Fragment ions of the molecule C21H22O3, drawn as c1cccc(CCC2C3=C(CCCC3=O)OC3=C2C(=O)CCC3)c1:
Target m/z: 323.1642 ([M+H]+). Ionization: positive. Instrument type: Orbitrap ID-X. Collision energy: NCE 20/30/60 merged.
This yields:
219.1016:100[C13H15O3+] 201.0908:56[C13H13O2+] 217.0859:40[C13H13O3+] 323.1643:37[C21H23O3+] 245.1173:9[C15H17O3+] 175.0752:5[C11H11O2+] 141.0696:4[C11H9+] 91.0539:4[C7H7+] 155.0850:3[C12H11+] 217.1234:2
